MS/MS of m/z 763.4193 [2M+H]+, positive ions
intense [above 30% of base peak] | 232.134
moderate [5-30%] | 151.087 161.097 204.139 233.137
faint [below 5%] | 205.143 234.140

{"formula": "C22H27N3O3", "precursor_ion": "C44H55N6O6+", "fragments": "232.134 C14H18NO2+; 204.139 C13H18NO+; 161.097 C11H13O+; 151.087 C8H11N2O+", "groups": "amide, benzene ring", "smiles": "CC(=O)Nc1ccc(NC(=O)C(C)NC(=O)c2ccc(C(C)(C)C)cc2)cc1", "instrument": "Bruker timsTOF Pro 2", "collision_energy": "40 eV", "ccs": "289.4"}
